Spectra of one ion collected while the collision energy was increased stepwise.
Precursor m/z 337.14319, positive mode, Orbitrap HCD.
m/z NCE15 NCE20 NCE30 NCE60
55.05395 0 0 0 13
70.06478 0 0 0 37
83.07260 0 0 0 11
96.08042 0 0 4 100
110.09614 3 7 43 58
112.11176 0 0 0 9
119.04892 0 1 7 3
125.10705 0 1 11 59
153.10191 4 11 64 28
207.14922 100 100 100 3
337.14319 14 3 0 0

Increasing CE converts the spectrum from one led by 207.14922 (C12H19N2O+) to one led by 96.08042 (C6H10N+).
{"adduct": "[M+H]+", "fragments": "207.14922 C12H19N2O+; 153.10191 C8H13N2O+; 125.10705 C7H13N2+; 110.09614 C7H12N+; 96.08042 C6H10N+; 83.07260 C5H9N+; 70.06478 C4H8N+; 55.05395 C4H7+", "formula": "C16H21ClN4O2", "smiles": "O=C1C(N2CCC(Oc3ncc(Cl)cn3)CC2)CCN1C1CC1"}
